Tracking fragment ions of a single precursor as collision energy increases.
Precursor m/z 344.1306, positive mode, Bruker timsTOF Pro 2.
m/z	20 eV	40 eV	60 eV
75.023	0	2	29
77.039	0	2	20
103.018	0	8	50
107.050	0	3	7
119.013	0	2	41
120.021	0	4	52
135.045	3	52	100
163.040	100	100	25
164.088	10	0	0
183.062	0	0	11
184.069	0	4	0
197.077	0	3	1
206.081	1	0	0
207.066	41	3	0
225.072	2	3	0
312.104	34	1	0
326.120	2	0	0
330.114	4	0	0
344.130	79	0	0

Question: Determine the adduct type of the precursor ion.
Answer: [M+H]+
Question: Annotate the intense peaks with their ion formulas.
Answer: 312.104 C18H15FNO3+; 207.066 C11H11O4+; 120.021 C7H4O2+; 103.018 C7H3O+; 77.039 C6H5+; 75.023 C6H3+
Question: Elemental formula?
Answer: C19H18FNO4
Question: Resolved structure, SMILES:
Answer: COC(=O)c1cccc(C(=O)N2CCOC(c3ccccc3F)C2)c1
